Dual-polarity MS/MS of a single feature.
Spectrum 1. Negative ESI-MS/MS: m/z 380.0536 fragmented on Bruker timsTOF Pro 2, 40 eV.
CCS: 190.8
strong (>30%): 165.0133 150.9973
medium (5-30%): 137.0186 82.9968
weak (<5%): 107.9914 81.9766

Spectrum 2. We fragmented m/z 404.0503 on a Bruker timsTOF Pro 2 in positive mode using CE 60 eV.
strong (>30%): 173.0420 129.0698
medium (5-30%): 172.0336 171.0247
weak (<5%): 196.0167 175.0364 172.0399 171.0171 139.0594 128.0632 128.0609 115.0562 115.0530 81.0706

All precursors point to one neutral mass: 381.0609 from 380.0536 as [M-H]-, 381.0611 from 404.0503 as [M+Na]+.
Provide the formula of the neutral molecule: C19H15N3O2S2
Note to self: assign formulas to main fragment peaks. from the [M-H]- precursor, 165.0133 C7H5N2OS-; 150.9973 C6H3N2OS-; 137.0186 C6H5N2S-; 82.9968 C4H3S-
SMILES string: O=C(Cn1cnc2ccsc2c1=O)NC(c1ccccc1)c1cccs1
